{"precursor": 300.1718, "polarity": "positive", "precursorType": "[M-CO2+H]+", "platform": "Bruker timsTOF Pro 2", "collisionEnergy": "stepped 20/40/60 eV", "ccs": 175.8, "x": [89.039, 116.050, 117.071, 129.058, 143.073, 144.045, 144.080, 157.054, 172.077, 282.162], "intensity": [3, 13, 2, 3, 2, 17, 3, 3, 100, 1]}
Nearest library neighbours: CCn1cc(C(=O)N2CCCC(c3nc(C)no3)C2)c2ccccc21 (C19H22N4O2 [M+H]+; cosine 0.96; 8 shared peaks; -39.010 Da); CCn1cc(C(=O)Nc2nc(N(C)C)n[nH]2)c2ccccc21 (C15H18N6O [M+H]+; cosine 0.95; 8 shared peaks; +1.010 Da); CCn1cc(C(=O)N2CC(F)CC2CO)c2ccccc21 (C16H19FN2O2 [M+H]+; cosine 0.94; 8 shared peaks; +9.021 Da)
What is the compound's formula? C18H21N3O4
Precursor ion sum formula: C17H22N3O2+
What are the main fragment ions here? 172.077 C11H10NO+, 89.039 C7H5+
Molecular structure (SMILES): C(=O)(Cn1ccc(=O)[nH]c1=O)N1CCCC1c1ccc(OCC)cc1
